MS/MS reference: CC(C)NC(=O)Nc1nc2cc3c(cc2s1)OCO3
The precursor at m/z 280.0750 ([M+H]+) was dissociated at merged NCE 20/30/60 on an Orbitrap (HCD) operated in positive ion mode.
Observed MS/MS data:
# Major [>30%]
137.0164 [C6H5N2S+] 165.0114 [C7H5N2OS+] 195.0221 [C8H7N2O2S+]
# Moderate [5-30%]
280.0750 [C12H14N3O3S+]
# Minor [<5%]
110.0055 138.0004 [C6H4NOS+] 221.0016 [C9H5N2O3S+]
